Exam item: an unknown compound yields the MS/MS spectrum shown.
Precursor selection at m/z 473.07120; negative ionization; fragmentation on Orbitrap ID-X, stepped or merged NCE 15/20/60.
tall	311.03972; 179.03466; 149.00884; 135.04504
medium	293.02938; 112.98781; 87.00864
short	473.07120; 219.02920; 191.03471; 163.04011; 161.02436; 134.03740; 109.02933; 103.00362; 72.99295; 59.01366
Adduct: [M-H]-
Neutral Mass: 474.0798
Precursor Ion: C22H17O12-
Fragments: 311.03972 C13H11O9-; 149.00884 C4H5O6-; 135.04504 C8H7O2-
Neutral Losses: C9H6O3 (a caffeoyl unit) to 311.03972
Diagnostic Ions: 179.03466 = caffeate, 59.01366 = acetate or sugar cross-ring ion
Formula: C22H18O12
Rdbe: 14
Class: Carboxylic acids and derivatives / Tetracarboxylic acids and derivatives
Np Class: Shikimates and Phenylpropanoids / Phenylpropanoids (C6-C3)
Groups: carboxylic acid, ester, phenol, benzene ring
Smiles: O=C(C=Cc1ccc(O)c(O)c1)OC(C(=O)O)C(OC(=O)C=Cc1ccc(O)c(O)c1)C(=O)O
Name: Chicoric acid
Main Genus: Echinacea
